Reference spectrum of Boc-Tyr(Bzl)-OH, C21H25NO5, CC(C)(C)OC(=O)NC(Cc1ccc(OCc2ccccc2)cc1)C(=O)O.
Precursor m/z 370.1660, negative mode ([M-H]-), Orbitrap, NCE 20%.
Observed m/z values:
41.9979 (11)
106.0416 (2)
162.0309 (7)
197.0956 (4)
253.0851 (25)
296.0906 (100)
